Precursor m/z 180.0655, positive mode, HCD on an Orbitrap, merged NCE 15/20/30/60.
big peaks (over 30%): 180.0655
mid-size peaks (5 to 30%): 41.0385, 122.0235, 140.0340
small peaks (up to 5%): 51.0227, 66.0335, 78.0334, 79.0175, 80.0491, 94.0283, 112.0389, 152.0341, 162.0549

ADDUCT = [M+H]+
FORMULA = C9H9NO3
FRAGMENTS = 140.0340 C6H6NO3+; 122.0235 C6H4NO2+; 78.0334 C5H4N+; 41.0385 C3H5+
SMILES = O=C(O)c1ccc(=O)n(C2CC2)c1
